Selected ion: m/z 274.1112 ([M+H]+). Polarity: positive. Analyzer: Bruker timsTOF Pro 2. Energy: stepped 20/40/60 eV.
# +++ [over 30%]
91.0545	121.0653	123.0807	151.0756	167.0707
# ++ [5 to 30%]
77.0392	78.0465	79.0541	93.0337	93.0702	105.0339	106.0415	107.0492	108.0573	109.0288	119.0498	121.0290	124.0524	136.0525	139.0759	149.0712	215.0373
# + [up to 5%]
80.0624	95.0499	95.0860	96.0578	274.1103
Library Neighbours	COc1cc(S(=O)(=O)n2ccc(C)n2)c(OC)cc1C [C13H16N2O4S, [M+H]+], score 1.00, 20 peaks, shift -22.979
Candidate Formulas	C12H19NO4S (+1.6 ppm), C12H17ClFN3O (-1.8 ppm), C14H21Cl2N (-4.3 ppm); 24 CHNOPSFCl formulas within 10 ppm
Formula	C12H19NO4S
Precursor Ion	C12H20NO4S+
Fragments	151.0756 C9H11O2+; 139.0759 C8H11O2+; 123.0807 C8H11O+; 121.0653 C8H9O+; 91.0545 C7H7+
Diagnostic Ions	77.0392 = phenyl
Smiles	CCCNS(=O)(=O)c1cc(OC)c(C)cc1OC
Name	2,5-dimethoxy-4-methyl-N-propylbenzene-1-sulfonamide
